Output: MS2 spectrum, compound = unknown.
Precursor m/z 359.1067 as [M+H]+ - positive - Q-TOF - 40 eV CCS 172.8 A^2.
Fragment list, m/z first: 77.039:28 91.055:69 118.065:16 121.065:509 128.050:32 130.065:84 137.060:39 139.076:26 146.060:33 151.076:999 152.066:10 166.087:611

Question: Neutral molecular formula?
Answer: C18H18N2O4S
Question: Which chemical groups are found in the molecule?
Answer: methoxy; sulfonamide; benzene ring; pyridine
Question: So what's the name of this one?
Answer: N-[(2,4-dimethoxyphenyl)methyl]quinoline-3-sulfonamide
Question: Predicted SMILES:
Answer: n1cc(S(=O)(=O)NCc2ccc(OC)cc2OC)cc2ccccc12
